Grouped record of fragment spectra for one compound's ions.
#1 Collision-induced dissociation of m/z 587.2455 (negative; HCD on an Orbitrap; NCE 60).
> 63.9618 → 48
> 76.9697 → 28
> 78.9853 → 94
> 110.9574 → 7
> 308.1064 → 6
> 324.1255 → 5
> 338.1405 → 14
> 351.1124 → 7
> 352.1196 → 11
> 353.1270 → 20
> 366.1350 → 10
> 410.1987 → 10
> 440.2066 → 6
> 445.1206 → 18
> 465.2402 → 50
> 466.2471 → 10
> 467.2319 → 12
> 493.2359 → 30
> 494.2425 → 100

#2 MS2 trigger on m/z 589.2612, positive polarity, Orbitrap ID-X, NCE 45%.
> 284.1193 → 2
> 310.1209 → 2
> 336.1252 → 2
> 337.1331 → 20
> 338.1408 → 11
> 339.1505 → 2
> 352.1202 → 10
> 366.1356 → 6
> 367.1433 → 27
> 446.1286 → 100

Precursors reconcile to 588.2528 from 587.2455 as [M-H]-, 588.2539 from 589.2612 as [M+H]+.
Give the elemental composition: C28H37FN6O5S. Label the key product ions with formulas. from the [M+H]+ precursor, 366.1356 C19H17FN5O2+, 352.1202 C18H15FN5O2+, 338.1408 C18H17FN5O+. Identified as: linperlisib. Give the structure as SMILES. COc1ncc(-c2nc(N3CCOCC3)nc3c(CN4CCC(C(C)(C)O)CC4)cc(F)cc23)cc1NS(C)(=O)=O.
